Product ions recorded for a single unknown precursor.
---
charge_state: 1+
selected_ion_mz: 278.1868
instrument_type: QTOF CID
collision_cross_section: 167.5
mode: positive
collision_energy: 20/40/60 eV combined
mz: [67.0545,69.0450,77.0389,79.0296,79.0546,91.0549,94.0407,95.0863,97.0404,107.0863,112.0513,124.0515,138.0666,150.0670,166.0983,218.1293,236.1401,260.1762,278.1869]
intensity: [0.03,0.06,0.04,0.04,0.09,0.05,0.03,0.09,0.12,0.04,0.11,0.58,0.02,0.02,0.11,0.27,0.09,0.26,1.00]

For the [M+H]+ case the neutral comes to 278.1868 - 1.0073 = 277.1795 Da.
7 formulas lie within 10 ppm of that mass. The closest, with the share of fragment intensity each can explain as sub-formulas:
C15H23N3O2 +1.8 ppm, 100%
C10H24ClN7 +4.9 ppm, 62%
C8H20FN9O +7.4 ppm, 57%
A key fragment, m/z 260.1762, matches C15H22N3O+ derived from C15H23N3O2 and has no counterpart in C10H24ClN7.
With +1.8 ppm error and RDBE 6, C15H23N3O2 fits the fragments better than the alternatives.
MS2 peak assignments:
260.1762 C15H22N3O+, loss of water (H2O)
236.1401 C12H18N3O2+, loss of propene (C3H6)
218.1293 C12H16N3O+, loss of C3H8O
166.0983 C8H12N3O+, loss of C7H12O
124.0515 C5H6N3O+, loss of C10H18O
97.0404 C4H5N2O+, loss of C11H19NO
95.0863 C7H11+, loss of C8H13N3O2
Candidate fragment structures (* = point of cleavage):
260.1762 *C1CCC2CN(c3nccnc3OCCC)CC2C1
236.1401 *Oc1nccnc1N1CC2CCC(O)CC2C1
218.1293 *c1nccnc1N1CC2CCC(O)CC2C1
97.0404 *Oc1nccnc1*
Formula C15H23N3O2 - structure CCCOc1nccnc1N1CC2CCC(O)CC2C1.
